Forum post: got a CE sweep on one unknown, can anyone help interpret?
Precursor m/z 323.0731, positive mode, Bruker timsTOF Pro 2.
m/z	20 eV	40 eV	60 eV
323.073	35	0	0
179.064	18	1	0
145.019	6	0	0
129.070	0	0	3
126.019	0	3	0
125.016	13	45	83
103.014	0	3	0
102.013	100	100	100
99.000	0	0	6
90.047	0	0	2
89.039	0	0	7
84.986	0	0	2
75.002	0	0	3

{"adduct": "[M+H]+", "fragments": "102.013 C2H4N3S+", "formula": "C14H15ClN4OS", "smiles": "O=C(Nc1nncs1)NC(c1ccc(Cl)cc1)C1CCC1"}
